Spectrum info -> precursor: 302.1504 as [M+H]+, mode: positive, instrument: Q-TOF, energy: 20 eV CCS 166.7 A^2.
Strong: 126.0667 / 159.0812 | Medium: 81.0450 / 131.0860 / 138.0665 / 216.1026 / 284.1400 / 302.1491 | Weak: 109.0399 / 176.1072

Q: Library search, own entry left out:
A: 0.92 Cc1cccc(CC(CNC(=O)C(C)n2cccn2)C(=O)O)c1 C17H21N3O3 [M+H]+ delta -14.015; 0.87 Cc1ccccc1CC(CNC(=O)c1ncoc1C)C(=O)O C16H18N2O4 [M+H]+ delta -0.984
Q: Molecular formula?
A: C16H19N3O3
Q: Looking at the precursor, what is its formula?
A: C16H20N3O3+
Q: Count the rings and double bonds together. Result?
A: 9
Q: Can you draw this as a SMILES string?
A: Cc1cccc(CC(CNC(=O)Cn2cccn2)C(=O)O)c1
Q: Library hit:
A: 2-[(3-methylphenyl)methyl]-3-[2-(1H-pyrazol-1-yl)acetamido]propanoic acid
